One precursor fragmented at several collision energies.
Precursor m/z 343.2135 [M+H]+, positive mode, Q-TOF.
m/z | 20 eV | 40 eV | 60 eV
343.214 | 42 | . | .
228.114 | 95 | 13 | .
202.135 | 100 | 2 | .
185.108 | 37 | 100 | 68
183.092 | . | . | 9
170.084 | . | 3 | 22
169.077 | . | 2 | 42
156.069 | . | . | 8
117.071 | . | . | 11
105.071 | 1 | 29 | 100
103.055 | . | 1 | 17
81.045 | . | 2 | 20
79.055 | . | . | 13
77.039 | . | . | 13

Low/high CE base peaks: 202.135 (C12H16N3+) / 105.071 (C8H9+).
- MS2 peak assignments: 228.114 C13H14N3O+, 202.135 C12H16N3+, 185.108 C12H13N2+, 170.084 C11H10N2+, 169.077 C11H9N2+, 105.071 C8H9+, 103.055 C8H7+, 81.045 C4H5N2+
- what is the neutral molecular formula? C19H26N4O2
- Name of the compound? 1-(2-hydroxycyclohexyl)-3-{[1-(2-phenylethyl)-1H-imidazol-2-yl]methyl}urea
- Putative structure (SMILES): c1cn(CCc2ccccc2)c(CNC(=O)NC2CCCCC2O)n1
